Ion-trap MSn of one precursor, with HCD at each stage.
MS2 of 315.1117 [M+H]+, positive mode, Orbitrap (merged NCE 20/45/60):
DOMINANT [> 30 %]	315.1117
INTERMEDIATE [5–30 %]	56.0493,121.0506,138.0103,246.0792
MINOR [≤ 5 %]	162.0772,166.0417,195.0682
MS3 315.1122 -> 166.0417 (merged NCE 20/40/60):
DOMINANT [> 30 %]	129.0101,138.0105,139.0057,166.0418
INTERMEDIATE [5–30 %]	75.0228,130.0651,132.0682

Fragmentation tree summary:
C15H16ClN6+ -(C6H7N5)-> C9H9ClN+
{"formula": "C15H15ClN6", "smiles": "Clc1ccc(N2CCN(c3ccc4nncn4n3)CC2)cc1"}
